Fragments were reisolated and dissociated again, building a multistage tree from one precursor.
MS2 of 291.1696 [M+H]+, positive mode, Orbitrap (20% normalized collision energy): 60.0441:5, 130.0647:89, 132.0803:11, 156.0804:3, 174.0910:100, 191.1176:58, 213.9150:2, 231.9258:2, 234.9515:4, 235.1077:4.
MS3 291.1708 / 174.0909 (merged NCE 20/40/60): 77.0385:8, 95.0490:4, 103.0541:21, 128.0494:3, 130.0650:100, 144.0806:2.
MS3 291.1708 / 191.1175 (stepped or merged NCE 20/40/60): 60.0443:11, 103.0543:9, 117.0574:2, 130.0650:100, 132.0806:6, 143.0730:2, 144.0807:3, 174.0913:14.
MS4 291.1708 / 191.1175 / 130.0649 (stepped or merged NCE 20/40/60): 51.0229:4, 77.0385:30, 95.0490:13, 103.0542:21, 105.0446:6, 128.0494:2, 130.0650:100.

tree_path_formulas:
C16H23N2O3+, minus C5H11NO2 gives C11H12NO+
C16H23N2O3+, minus C5H8O2 gives C11H15N2O+, minus C2H7NO gives C9H8N+
{"formula": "C16H22N2O3", "smiles": "CC(C)(C)OC(=O)NC(CO)Cc1c[nH]c2ccccc12", "name": "Boc-d-tryptophanol"}
